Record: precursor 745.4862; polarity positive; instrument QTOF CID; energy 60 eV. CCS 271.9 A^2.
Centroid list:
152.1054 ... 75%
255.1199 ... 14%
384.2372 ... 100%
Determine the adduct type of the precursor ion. [2M+Na]+
Monoisotopic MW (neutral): 361.2478
Formula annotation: C19H31N5O2
MS2 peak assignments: 384.2372 C19H31N5NaO2+, 152.1054 C7H15NNaO+
State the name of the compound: N-[1-(6-ethylpyrimidin-4-yl)piperidin-4-yl]-2-(2-hydroxyethyl)piperidine-1-carboxamide
Predicted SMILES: CCc1cc(N2CCC(NC(=O)N3CCCCC3CCO)CC2)ncn1
